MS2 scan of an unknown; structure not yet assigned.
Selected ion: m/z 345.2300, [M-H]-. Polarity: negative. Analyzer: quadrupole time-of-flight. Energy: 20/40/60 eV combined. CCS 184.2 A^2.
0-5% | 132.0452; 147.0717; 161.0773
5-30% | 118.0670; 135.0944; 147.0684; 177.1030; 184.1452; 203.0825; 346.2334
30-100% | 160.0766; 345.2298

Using [M-H]-, the arithmetic 345.2300 + 1.0073 gives 346.2373 Da for M.
Accurate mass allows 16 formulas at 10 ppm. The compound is C19H30N4O2 (+1.2 ppm, 7 rings plus double bonds).
Fragment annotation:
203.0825 C11H11N2O2-, loss of C8H18N2
184.1452 C9H18N3O-, loss of C10H11NO
177.1030 C10H13N2O-, loss of C9H16N2O
160.0766 C10H10NO-, loss of C9H19N3O
135.0944 C8H11N2-, loss of C11H18N2O2
132.0452 C8H6NO-, loss of C11H23N3O
118.0670 C8H8N-, loss of C11H21N3O2
Bond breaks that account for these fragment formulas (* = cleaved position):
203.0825 *C(=O)NCCc1ccc(NC(C)=O)cc1
184.1452 *NC(=O)NCCN1CCCCC1C
177.1030 *NCCc1ccc(NC(C)=O)cc1
160.0766 *CCc1ccc(NC(C)=O)cc1
Structure: N(C(C)=O)c1ccc(CCNC(=O)NCCN2CCCCC2C)cc1 (C19H30N4O2).
